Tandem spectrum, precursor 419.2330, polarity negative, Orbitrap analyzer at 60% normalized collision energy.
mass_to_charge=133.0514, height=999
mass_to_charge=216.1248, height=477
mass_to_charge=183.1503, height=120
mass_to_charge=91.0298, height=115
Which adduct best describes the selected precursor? [M+Cl]-
Which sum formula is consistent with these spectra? C21H32N6O
Which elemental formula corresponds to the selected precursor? C21H32ClN6O-
Suggested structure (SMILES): CC(C)CN1CCCC(C(=O)NCC(Nc2ncnn3cccc23)C2CC2)C1
Name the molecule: N-[2-cyclopropyl-2-({pyrrolo[2,1-f][1,2,4]triazin-4-yl}amino)ethyl]-1-(2-methylpropyl)piperidine-3-carboxamide
